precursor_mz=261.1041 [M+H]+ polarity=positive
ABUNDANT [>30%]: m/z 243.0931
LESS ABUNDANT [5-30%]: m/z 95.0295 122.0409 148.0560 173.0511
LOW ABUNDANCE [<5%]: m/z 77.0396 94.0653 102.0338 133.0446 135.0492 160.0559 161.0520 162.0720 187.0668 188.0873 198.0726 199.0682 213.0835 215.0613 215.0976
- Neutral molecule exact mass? 260.0961
- Top-ranked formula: C14H13FN2O2
- Suggested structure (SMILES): O=C(O)c1nn(-c2ccccc2F)c2c1CCCC2
- Instrument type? Bruker timsTOF Pro 2
- Which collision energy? 40 eV
- Collision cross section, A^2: 154.8
